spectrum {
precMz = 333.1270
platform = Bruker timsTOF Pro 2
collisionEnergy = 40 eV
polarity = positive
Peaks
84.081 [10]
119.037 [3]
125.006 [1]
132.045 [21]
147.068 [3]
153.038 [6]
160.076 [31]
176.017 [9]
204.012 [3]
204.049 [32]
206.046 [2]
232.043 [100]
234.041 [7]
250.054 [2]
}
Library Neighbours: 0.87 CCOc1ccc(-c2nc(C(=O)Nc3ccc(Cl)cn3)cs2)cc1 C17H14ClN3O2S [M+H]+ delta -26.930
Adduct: [M+H]+
Candidate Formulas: C17H20N2O3S (+0.8 ppm), C18H21O4P (+6.0 ppm), C9H19ClF2N6O3 (+6.6 ppm), C10H20F3N4O3P (-8.4 ppm); 71 CHNOPSFCl formulas within 10 ppm
Formula: C17H20N2O3S
Groups: amide; alcohol; benzene ring; piperidine; thiazole
Name: 1-[2-(4-ethoxyphenyl)-1,3-thiazole-4-carbonyl]piperidin-3-ol
Smiles: CCOc1ccc(-c2nc(C(=O)N3CCCC(O)C3)cs2)cc1
